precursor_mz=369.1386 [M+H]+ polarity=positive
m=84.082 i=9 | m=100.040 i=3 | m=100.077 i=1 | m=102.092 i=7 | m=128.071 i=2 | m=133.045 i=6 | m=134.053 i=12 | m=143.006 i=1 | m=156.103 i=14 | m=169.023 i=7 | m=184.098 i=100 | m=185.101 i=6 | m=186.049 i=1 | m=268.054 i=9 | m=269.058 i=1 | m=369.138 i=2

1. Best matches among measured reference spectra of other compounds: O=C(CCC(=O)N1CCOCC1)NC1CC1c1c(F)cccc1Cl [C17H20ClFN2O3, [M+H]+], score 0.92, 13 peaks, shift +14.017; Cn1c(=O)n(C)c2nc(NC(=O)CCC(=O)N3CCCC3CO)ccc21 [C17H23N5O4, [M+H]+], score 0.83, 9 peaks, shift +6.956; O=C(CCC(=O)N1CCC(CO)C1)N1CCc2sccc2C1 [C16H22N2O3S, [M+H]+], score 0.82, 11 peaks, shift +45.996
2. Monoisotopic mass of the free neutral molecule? 368.1303
3. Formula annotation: C18H22ClFN2O3
4. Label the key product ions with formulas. 268.054 C13H12ClFNO2+; 184.098 C9H14NO3+; 169.023 C9H7ClF+; 156.103 C8H14NO2+; 134.053 C9H7F+; 133.045 C9H6F+; 102.092 C5H12NO+; 84.082 C5H10N+
5. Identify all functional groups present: amide; alcohol; benzene ring; piperidine; aryl fluoride; aryl chloride
6. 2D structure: C1(c2c(F)cccc2Cl)CC1NC(=O)CCC(=O)N1CCC(O)CC1
7. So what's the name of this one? N-[(1R,2S)-2-(2-chloro-6-fluorophenyl)cyclopropyl]-4-(4-hydroxypiperidin-1-yl)-4-oxobutanamide
8. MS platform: Bruker timsTOF Pro 2
9. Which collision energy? stepped 20/40/60 eV
10. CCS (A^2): 193.5
